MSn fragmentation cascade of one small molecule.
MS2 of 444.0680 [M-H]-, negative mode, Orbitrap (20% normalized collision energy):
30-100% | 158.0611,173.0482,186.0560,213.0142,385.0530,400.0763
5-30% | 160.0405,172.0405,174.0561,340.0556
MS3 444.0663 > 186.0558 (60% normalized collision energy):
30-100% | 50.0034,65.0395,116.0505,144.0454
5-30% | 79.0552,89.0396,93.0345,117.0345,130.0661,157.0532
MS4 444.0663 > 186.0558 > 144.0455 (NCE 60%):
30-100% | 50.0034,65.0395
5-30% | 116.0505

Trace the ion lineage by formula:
C20H12F6NO4- -(C9H4F6O2)-> C11H8NO2- -(C2H2O)-> C9H6NO-
{"formula": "C20H13F6NO4", "name": "PROTAC ERRalpha ligand 2", "smiles": "c1(OC)cc(C=C(C#N)C(=O)O)ccc1OCc1ccc(C(F)(F)F)cc1C(F)(F)F"}
